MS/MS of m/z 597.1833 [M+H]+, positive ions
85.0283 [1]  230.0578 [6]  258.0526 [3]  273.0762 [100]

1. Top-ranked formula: C27H32O15
2. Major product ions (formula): 273.0762 C15H13O5+; 258.0526 C14H10O5+; 230.0578 C13H10O4+
3. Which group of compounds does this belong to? Naphthopyrans
4. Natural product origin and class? Polyketides / Xanthones
5. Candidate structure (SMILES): COc1cc(OC2OC(COC3OC(CO)C(O)C(O)C3O)C(O)C(O)C2O)c2c(c1)cc(O)c1c(=O)cc(C)oc12
6. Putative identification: Isorubrofusarin-6-O-|A-gentiobioside
7. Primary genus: Senna
8. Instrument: Orbitrap ID-X
9. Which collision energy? NCE 60%
